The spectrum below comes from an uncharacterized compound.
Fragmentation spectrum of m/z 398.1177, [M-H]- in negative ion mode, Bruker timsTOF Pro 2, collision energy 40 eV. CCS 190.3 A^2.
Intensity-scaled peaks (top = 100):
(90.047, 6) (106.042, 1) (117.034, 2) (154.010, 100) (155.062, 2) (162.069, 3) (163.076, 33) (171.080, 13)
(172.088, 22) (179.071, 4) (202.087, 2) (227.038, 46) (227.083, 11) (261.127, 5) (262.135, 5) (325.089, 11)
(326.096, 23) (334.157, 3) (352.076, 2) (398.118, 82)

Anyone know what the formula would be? C20H21N3O4S. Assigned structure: O=S(=O)(Nc1cc(C)nn1-c1ccccc1)c1cccc(CC(=O)OCC)c1. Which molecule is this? ethyl 2-{3-[(3-methyl-1-phenyl-1H-pyrazol-5-yl)sulfamoyl]phenyl}acetate.
